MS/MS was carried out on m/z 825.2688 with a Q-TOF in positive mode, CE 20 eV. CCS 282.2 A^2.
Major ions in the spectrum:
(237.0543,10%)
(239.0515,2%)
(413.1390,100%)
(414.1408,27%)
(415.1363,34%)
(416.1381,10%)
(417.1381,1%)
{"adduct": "[2M+H]+", "formula": "C21H21ClN4O3", "smiles": "COC(=O)CC(NC(=O)c1nc(C)n(-c2ccc(Cl)cc2)n1)c1ccc(C)cc1"}
